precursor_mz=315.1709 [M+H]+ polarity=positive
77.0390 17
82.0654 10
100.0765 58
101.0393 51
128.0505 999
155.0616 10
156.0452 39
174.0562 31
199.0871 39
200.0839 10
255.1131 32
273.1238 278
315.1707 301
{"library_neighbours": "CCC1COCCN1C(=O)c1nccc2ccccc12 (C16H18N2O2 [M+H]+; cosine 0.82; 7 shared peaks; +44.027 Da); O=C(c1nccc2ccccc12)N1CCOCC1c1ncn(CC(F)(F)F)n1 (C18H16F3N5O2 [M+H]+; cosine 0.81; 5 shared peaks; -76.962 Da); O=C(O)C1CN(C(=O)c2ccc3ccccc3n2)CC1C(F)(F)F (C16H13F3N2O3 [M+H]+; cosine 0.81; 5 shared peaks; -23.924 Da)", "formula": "C18H22N2O3", "precursor_ion": "C18H23N2O3+", "groups": "amide, benzene ring, pyridine, morpholine", "smiles": "CC(C)OCC1CN(C(=O)c2ccc3ccccc3n2)CCO1", "instrument": "Bruker timsTOF Pro 2", "collision_energy": "20/40/60 eV combined", "ccs": "170.0"}
